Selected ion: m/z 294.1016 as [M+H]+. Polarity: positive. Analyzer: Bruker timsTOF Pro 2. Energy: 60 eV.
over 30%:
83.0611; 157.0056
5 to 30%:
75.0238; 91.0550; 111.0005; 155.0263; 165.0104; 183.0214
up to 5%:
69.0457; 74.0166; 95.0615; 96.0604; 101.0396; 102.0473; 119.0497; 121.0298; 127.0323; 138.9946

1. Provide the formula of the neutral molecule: C14H16ClN3O2
2. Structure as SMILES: Cn1cncc1CNCc1cc(Cl)c2c(c1)OCCO2
